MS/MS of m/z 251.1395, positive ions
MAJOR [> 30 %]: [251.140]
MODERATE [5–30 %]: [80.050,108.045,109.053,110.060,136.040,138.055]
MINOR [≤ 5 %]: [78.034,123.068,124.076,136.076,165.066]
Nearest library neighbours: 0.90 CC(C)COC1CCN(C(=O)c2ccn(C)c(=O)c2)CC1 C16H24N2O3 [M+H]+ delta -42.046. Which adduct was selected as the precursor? [M+H]+. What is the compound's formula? C13H18N2O3. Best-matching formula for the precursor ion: C13H19N2O3+. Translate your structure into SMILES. Cn1ccc(C(=O)N2CCOC(C)(C)C2)cc1=O. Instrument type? Bruker timsTOF Pro 2. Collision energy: 20/40/60 eV combined. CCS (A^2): 161.1.
